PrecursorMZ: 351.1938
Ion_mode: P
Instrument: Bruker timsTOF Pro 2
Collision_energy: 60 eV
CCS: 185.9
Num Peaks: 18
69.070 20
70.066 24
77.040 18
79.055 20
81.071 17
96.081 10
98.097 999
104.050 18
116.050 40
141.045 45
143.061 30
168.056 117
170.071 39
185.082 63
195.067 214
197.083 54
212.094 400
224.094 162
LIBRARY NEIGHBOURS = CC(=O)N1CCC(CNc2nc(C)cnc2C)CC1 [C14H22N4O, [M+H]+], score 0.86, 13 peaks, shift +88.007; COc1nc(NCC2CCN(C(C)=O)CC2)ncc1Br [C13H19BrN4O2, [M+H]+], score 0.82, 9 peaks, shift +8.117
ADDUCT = [M+H]+
NEUTRAL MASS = 350.1855
CANDIDATE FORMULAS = C18H26F4O2 (-1.1 ppm), C17H31ClO5 (+1.5 ppm), C19H22N6O (+2.9 ppm), C16H26N6OS (-6.7 ppm), C13H27ClN6O3 (+9.2 ppm); 41 CHNOPSFCl formulas within 10 ppm
FORMULA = C19H22N6O
FRAGMENTS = 212.094 C11H10N5+; 195.067 C11H7N4+; 98.097 C6H12N+
SMILES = CC(=O)N1CCC(CNc2ncnc3c2ncn3-c2ccccc2)CC1
